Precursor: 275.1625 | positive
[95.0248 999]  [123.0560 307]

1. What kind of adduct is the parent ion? [M+H]+
2. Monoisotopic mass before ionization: 274.1542
3. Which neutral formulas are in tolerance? C12H22F4O2 (-1.3 ppm), C13H18N6O (+3.7 ppm), C17H22O3 (-6.1 ppm); 14 CHNOPSFCl formulas within 10 ppm
4. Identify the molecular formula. C13H18N6O
5. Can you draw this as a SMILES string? CCn1ccc(C(=O)N2CCCCC2c2nnc[nH]2)n1
6. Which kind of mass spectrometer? Bruker timsTOF Pro 2
7. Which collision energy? 60 eV
